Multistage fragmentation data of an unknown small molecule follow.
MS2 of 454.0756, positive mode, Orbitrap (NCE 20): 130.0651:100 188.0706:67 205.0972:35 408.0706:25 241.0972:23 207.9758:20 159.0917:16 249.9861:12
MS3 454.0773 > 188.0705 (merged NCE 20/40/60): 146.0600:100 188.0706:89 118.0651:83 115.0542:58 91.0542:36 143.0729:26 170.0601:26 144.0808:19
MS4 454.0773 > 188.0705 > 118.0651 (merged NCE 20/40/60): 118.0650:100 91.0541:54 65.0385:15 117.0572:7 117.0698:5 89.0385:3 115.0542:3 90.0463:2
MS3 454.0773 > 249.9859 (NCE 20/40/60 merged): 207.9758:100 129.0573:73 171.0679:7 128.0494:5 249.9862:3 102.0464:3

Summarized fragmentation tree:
C22H21BrN3O3+ -(C11H11BrN2O)-> C11H10NO2+ -(C3H2O2)-> C8H8N+
C22H21BrN3O3+ -(C11H12N2O2)-> C11H9BrNO+
Question: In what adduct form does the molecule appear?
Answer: [M+H]+
Question: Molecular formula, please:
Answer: C22H20BrN3O3
Question: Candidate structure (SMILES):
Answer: C(Cc1c[nH]c2ccccc12)(NC(=O)CCn1ccc2c(Br)cccc21)C(=O)O
